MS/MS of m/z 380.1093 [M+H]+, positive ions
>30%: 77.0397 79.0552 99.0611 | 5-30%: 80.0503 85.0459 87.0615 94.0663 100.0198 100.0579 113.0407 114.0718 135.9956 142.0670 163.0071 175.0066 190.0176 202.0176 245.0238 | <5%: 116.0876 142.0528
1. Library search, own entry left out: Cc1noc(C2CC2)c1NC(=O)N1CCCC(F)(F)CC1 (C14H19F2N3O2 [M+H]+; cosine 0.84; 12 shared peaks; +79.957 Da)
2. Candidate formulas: C11H20F3N3O6S (-1.2 ppm), C17H16ClF2N5O (+2.3 ppm), C13H21ClF3NO6 (+2.8 ppm), C11H26ClN3O5S2 (+4.7 ppm), C17H21ClF3NOS (+9.4 ppm); 134 CHNOPSFCl formulas within 10 ppm
3. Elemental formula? C17H16ClF2N5O
4. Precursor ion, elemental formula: C17H17ClF2N5O+
5. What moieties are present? nitrile; urea; benzene ring; pyrazole; aryl chloride
6. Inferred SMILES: N#Cc1cc(Cl)ccc1-n1ccc(NC(=O)N2CCCC(F)(F)CC2)n1
7. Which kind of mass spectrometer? Bruker timsTOF Pro 2
8. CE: 60 eV
9. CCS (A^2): 188.6
